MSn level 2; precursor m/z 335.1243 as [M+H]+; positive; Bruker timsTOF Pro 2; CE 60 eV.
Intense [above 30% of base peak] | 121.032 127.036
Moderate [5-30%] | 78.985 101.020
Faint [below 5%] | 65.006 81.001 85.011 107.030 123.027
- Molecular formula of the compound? C14H20F2N2O3S
- Resolved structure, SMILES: N(C(=O)NCCCS(C)(=O)=O)C(CC)c1cc(F)ccc1F
